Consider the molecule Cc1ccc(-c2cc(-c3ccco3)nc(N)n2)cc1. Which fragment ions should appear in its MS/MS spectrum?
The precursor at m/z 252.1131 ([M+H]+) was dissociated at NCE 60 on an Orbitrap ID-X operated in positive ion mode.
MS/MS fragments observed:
m/z|intensidade|atribuição
115.054|0.39|
118.028|0.32|
143.060|1.00|
165.070|0.37|
167.073|0.37|
180.081|0.49|
192.068|0.43|C13H8N2+
235.086|0.52|C15H11N2O+
